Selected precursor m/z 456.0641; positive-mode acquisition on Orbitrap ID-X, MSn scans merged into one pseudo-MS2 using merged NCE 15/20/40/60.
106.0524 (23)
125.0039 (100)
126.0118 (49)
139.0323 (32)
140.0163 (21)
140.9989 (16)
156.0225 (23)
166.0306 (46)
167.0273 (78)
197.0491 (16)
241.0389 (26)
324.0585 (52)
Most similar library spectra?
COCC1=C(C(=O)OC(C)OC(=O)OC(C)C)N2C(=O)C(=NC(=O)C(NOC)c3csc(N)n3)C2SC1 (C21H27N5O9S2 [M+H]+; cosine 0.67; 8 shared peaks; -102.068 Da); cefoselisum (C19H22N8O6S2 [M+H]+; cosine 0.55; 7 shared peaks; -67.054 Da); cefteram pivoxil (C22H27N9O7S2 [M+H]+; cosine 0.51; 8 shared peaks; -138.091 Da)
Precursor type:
[M+H]+
Formula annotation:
C16H17N5O7S2
Fragmentation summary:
324.0585 C12H14N5O2S2+; 241.0389 C8H9N4O3S+; 167.0273 C7H7N2OS+; 166.0306 C6H6N4S+; 156.0225 C5H6N3OS+; 140.0163 C6H6NOS+; 126.0118 C4H4N3S+; 125.0039 C4H3N3S+
SMILES:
O=C(O)C1=C(COC(C)=O)CSC2C(NC(=O)C(=NOC)c3csc(N)n3)C(=O)N12
What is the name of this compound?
cefotaxime
Producer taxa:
Melodinus khasianus, Melodinus cochinchinensis
